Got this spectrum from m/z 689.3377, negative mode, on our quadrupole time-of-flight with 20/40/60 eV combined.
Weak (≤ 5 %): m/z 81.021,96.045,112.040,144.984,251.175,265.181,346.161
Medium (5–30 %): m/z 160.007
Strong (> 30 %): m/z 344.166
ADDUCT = [2M-H]-
FORMULA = C15H27N3O4S
GROUPS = amide; tertiary amine; sulfonamide; furan
SMILES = CCN(CC)C(CNC(=O)c1ccc(S(=O)(=O)NC)o1)C(C)C
